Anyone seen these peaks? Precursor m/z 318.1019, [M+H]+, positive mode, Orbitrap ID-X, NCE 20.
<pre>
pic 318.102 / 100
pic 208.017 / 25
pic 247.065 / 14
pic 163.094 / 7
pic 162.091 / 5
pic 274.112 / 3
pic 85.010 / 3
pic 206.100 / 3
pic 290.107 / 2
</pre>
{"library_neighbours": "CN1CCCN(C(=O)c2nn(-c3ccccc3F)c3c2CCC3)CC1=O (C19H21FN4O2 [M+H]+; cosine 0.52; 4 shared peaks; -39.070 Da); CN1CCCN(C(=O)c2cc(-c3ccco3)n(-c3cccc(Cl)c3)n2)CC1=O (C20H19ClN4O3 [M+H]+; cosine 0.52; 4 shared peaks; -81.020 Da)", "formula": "C14H15N5O2S", "precursor_ion": "C14H16N5O2S+", "fragments": "274.112 C13H16N5S+, 247.065 C11H11N4OS+, 208.017 C8H6N3O2S+", "smiles": "CC1CN(C(=O)c2csc(-c3ncccn3)n2)CC(=O)N1C"}
